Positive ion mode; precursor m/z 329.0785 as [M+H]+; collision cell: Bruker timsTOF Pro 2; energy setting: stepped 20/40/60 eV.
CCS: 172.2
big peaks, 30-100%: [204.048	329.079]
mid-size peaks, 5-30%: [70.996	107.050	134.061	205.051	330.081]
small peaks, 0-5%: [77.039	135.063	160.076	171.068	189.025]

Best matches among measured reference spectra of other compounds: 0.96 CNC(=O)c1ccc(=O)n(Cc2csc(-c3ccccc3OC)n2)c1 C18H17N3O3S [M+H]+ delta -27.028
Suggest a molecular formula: C17H16N2OS2
What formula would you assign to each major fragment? 204.048 C11H10NOS+, 107.050 C7H7O+
Q: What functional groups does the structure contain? methoxy; thioether; benzene ring; pyridine; thiazole
Predicted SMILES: COc1ccccc1-c1nc(CSc2ccc(C)cn2)cs1
